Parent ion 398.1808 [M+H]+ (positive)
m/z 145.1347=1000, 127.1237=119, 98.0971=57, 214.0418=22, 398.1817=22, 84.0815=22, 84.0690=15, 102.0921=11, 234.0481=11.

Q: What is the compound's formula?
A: C18H22F3N5O2
Q: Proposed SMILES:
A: CC(O)CN1CCN(C(=O)Nc2cnn(-c3ccccc3)c2C(F)(F)F)CC1
Q: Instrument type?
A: Bruker timsTOF Pro 2
Q: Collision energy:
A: 20/40/60 eV combined
Q: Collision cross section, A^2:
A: 196.1
